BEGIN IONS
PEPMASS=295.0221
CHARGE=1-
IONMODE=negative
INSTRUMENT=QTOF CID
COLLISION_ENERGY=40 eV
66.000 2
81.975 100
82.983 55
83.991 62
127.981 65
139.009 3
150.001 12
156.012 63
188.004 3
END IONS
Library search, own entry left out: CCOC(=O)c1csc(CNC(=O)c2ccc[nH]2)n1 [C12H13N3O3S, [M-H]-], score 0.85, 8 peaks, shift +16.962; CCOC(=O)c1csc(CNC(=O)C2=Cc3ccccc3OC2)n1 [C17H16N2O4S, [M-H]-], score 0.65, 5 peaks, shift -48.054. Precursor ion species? [M-H]-. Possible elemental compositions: C8H9FN2O9 (+0.6 ppm), C12H12N2O3S2 (+1.5 ppm), C12H4F4N4O (-9.3 ppm); 73 CHNOPSFCl formulas within 10 ppm. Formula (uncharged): C12H12N2O3S2. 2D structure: CCOC(=O)c1csc(CNC(=O)c2ccsc2)n1. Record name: ethyl 2-{[(thiophen-3-yl)formamido]methyl}-1,3-thiazole-4-carboxylate.
